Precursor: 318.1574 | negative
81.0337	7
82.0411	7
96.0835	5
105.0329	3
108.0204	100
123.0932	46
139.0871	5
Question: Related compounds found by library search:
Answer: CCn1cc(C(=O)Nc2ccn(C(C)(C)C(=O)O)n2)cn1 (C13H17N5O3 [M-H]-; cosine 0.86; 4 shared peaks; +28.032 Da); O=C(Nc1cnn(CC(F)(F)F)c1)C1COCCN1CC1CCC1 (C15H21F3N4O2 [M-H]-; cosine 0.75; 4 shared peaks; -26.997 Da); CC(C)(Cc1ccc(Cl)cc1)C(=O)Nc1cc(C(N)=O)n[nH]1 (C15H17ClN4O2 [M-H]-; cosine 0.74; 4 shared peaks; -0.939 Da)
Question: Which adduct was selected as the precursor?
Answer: [M-H]-
Question: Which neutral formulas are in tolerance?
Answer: C15H21N5O3 (+0.7 ppm), C10H21F4N5O2 (+4.8 ppm), C13H18FN9 (-7.0 ppm), C13H20F3N5O (+8.4 ppm), C12H25N5O3S (-9.8 ppm); 20 CHNOPSFCl formulas within 10 ppm
Question: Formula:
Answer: C15H21N5O3
Question: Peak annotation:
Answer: 123.0932 C7H11N2-; 108.0204 C4H2N3O-; 82.0411 C3H4N3-
Question: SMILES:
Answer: CC(C)Cn1cc(C(=O)Nc2ccn(C(C)(C)C(=O)O)n2)cn1
Question: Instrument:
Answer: Bruker timsTOF Pro 2
Question: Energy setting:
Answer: 60 eV
Question: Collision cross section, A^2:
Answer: 173.7
